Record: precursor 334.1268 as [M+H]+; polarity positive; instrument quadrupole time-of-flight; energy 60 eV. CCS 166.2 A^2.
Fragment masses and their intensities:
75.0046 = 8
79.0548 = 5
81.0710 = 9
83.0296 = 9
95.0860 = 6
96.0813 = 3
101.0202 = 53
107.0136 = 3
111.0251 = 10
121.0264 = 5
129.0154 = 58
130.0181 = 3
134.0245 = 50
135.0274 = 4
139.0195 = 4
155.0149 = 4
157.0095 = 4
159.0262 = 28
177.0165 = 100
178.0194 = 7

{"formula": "C15H18F3NO4", "smiles": "Cc1occ(C(F)(F)F)c1C(=O)N1CCCC(CC(=O)O)CC1"}
